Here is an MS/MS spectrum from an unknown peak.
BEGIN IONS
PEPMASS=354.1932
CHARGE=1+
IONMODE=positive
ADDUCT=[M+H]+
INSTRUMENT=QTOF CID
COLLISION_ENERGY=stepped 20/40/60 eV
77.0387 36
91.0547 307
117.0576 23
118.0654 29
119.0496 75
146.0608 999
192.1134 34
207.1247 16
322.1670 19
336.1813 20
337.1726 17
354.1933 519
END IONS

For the [M+H]+ case the neutral comes to 354.1932 - 1.0073 = 353.1859 Da.
formula_candidates=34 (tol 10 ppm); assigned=C19H23N5O2; error=+2.1 ppm; rdbe=11
Fragment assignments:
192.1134 C10H14N3O+, loss of C9H10N2O
146.0608 C9H8NO+, loss of C10H16N4O
119.0496 C8H7O+, loss of C11H17N5O
91.0547 C7H7+, loss of C12H17N5O2; benzyl/tropylium
77.0387 C6H5+, loss of C13H19N5O2; phenyl
With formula C19H23N5O2, the structure that explains the spectrum is COc1ccc(CNCC2CCC(c3nc(C4CC4)n[nH]3)O2)cc1C#N.
